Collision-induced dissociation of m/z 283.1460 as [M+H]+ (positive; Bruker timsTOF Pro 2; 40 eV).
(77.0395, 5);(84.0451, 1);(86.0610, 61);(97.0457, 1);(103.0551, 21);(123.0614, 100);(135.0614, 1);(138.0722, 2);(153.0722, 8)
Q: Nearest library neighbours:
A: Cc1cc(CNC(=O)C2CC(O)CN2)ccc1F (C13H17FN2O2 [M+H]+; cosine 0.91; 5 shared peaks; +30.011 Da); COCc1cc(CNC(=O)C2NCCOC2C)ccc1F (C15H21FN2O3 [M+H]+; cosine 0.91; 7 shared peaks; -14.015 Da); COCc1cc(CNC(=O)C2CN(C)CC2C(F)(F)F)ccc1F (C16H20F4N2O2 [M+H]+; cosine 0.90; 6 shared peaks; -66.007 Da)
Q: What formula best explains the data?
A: C14H19FN2O3
Q: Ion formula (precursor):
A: C14H20FN2O3+
Q: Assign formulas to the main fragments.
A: 153.0722 C9H10FO+, 123.0614 C8H8F+, 86.0610 C4H8NO+
Q: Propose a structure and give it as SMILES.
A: COCc1cc(CNC(=O)C2COCCN2)ccc1F
